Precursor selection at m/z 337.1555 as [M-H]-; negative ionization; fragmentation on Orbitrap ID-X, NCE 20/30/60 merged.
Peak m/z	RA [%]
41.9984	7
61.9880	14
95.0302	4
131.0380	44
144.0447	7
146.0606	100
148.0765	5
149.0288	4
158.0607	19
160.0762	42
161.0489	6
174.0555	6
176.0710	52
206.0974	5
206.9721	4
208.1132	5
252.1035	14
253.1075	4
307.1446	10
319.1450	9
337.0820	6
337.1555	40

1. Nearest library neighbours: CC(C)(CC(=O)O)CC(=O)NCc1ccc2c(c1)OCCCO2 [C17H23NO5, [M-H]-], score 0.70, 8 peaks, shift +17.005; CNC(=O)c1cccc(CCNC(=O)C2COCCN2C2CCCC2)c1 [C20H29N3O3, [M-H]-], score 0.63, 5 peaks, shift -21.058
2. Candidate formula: C20H22N2O3
3. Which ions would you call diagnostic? 41.9984 = cyanate
4. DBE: 11
5. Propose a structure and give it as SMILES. CNC(=O)c1cccc(CCNC(=O)c2cccc3c2CCOC3)c1
